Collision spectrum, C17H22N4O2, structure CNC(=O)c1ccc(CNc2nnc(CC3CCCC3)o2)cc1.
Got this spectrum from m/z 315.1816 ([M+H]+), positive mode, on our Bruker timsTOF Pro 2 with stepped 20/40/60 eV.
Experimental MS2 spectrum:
(77.0391,3) (90.0468,5) (91.0544,5) (107.0495,4) (118.0415,4) (119.0733,3) (120.0812,100) (132.0452,2) (148.0761,42) (284.1398,29) (315.1822,42)
CCS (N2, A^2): 186.2
